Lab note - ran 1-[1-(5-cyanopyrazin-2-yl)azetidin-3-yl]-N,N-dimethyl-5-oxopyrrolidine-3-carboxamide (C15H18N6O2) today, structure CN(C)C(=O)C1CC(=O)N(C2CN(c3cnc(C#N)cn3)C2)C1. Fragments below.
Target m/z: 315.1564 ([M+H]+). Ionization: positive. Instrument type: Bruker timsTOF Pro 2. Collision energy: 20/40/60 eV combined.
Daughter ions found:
strong (>30%): 159.0667 [C8H7N4+] 315.1568 [C15H19N6O2+]
medium (5-30%): 72.0450 [C3H6NO+] 104.0247 [C5H2N3+] 105.0451 [C6H5N2+] 106.0415 [C5H4N3+] 128.0709 [C6H10NO2+] 132.0559 [C7H6N3+] 133.0518 [C6H5N4+] 140.0710 [C7H10NO2+] 154.0866 [C8H12NO2+] 157.0976 [C7H13N2O2+] 171.0668 [C9H7N4+] 188.0931 [C9H10N5+]
weak (<5%): 100.0759 [C5H10NO+] 183.1140 [C9H15N2O2+]
